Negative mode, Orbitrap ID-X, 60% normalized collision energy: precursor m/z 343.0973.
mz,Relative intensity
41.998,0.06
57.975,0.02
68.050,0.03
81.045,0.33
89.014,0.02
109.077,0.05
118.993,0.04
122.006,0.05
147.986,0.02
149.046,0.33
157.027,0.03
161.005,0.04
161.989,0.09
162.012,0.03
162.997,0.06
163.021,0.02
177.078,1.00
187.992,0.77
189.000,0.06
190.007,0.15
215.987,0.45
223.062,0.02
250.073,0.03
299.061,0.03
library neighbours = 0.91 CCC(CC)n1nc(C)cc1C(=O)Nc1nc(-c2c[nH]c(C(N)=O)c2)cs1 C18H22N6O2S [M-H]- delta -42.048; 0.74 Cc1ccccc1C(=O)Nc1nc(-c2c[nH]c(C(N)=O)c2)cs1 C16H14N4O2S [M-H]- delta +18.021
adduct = [M-H]-
neutral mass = 344.1055
candidate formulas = C13H26FO3PS2 (+0.2 ppm), C7H17F5N6O2S (-2.4 ppm), C12H22FO8P (+2.7 ppm), C15H16N6O2S (-2.8 ppm), C17H19F3O2S (-3.5 ppm); 48 CHNOPSFCl formulas within 5 ppm
formula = C15H16N6O2S
groups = amide; pyrazole; thiazole
smiles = CCn1nc(C)cc1C(=O)Nc1nc(-c2c[nH]c(C(N)=O)c2)cs1
